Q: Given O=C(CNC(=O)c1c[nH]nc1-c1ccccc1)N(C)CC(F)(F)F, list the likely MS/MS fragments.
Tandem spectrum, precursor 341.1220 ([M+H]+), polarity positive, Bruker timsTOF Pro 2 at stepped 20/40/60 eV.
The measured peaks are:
Peak: 171.0559, Intensity: 100
Peak: 144.0449, Intensity: 17
Peak: 116.0500, Intensity: 10
Peak: 228.0779, Intensity: 8 (C12H10N3O2+)
Peak: 77.0386, Intensity: 8 (C6H5+)
Peak: 341.1226, Intensity: 6 (C15H16F3N4O2+)
Peak: 200.0821, Intensity: 3 (C11H10N3O+)
Peak: 104.0499, Intensity: 3
Peak: 115.0551, Intensity: 3
Peak: 128.0501, Intensity: 2
Peak: 89.0386, Intensity: 2
Peak: 130.0289, Intensity: 2
